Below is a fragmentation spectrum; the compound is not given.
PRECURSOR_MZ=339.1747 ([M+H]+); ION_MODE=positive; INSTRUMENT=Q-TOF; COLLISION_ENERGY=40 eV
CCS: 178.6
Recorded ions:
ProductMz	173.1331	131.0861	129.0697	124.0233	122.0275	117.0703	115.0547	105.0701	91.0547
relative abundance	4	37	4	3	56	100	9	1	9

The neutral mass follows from [M+H]+ as 339.1747 - 1.0073 = 338.1674 Da.
10 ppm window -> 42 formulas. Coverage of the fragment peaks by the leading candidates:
C17H26N2O3S +3.0 ppm, 100%
C15H23FN6S -4.3 ppm, 100%
C18H19FN6 +5.6 ppm, 99%
C18H27O4P +8.1 ppm, 99%
Same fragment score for C17H26N2O3S and C15H23FN6S; reported formula C17H26N2O3S (error +3.0 ppm, RDBE 6).
The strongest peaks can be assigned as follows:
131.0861 C10H11+, loss of C7H16N2O3S
122.0275 C3H8NO2S+, loss of C14H19NO
117.0703 C9H9+, loss of C8H18N2O3S
115.0547 C9H7+, loss of C8H20N2O3S
91.0547 C7H7+, loss of C10H20N2O3S; benzyl/tropylium
Fragment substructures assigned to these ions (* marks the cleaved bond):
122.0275 *CN(C)S(C)(=O)=O
117.0703 *C1CC(*)c2ccccc21
115.0547 *C1CC(*)c2ccccc21
Conclusion: 2-(N-methylmethanesulfonamido)-N-{[(1R,3S)-3-(propan-2-yl)-2,3-dihydro-1H-inden-1-yl]methyl}acetamide, C17H26N2O3S, S(C)(=O)(=O)N(C)CC(=O)NCC1CC(C(C)C)c2ccccc21.
